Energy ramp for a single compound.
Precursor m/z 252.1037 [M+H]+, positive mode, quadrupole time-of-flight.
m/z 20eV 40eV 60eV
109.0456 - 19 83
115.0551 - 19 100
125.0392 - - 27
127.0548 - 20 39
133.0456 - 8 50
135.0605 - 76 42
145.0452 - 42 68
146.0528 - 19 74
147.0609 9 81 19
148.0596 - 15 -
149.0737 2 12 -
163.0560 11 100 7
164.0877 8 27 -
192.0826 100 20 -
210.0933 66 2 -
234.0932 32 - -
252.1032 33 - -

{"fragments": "234.0932 C13H13FNO2+, 210.0933 C11H13FNO2+, 192.0826 C11H11FNO+, 164.0877 C10H11FN+, 163.0560 C10H8FO+, 147.0609 C10H8F+, 146.0528 C10H7F+, 145.0452 C10H6F+", "formula": "C13H14FNO3", "smiles": "CC(=O)N1CC(C(=O)O)C(c2cccc(F)c2)C1"}
